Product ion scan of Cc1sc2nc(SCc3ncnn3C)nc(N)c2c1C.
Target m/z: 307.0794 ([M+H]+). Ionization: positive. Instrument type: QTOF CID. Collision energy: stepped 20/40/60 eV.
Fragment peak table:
96.056;15% [C4H6N3+] 152.041;16% 153.048;13%
211.024;12% [C8H9N3S2+] 218.065;11% 273.093;13%
274.100;55% 307.081;100% [C12H15N6S2+]
